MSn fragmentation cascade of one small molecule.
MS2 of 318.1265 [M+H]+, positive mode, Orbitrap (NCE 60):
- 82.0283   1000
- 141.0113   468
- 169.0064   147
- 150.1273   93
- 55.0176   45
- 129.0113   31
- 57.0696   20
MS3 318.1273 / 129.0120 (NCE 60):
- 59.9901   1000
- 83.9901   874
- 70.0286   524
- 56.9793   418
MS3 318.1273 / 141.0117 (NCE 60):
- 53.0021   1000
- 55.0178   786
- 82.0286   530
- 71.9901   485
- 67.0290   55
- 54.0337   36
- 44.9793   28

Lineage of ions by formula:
C16H20N3O2S+, minus C12H15NO gives C4H5N2OS+
C16H20N3O2S+, minus C11H15NO gives C5H5N2OS+
Formula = C16H19N3O2S
Smiles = CC(C)(C)c1ccc(NC(=O)CSc2nccc(=O)[nH]2)cc1
Name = N-(4-tert-butylphenyl)-2-[(6-oxo-1,6-dihydro-2-pyrimidinyl)sulfanyl]acetamide
